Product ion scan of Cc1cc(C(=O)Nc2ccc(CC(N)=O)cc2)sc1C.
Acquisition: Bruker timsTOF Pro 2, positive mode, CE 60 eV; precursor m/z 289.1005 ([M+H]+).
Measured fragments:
strong (>30%): 67.0542 139.0216
medium (5-30%): 77.0385 111.0265 141.0180
weak (<5%): 65.0391 79.0536 106.0652
Ion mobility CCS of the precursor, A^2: 172.5
